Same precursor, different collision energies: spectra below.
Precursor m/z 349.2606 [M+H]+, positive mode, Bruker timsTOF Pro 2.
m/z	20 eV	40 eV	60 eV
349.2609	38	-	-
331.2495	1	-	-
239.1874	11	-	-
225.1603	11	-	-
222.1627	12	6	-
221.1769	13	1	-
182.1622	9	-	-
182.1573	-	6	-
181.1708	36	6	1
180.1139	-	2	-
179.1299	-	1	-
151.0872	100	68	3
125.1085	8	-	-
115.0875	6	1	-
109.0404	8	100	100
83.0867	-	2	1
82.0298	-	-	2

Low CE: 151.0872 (C8H11N2O+) most intense. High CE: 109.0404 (C5H5N2O+) most intense.
Write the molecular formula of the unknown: C19H32N4O2. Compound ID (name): N-(3-{[3-methyl-1-(propan-2-yl)-1H-pyrazol-4-yl]formamido}butan-2-yl)cyclohexanecarboxamide. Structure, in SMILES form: Cc1nn(C(C)C)cc1C(=O)NC(C)C(C)NC(=O)C1CCCCC1.
